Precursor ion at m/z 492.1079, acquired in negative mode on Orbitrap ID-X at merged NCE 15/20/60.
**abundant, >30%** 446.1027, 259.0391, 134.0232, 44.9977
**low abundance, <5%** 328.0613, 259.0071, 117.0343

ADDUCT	[M+HCOO]-
NEUTRAL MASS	447.1098
FORMULA	C23H18ClN5O3
NEUTRAL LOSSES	CH2O2 (formic acid from the adduct) to 446.1027
SMILES	c1cccc2cc(C(=O)NCCn3ncc4c(=O)n(Cc5cccc(Cl)c5)cnc43)oc12
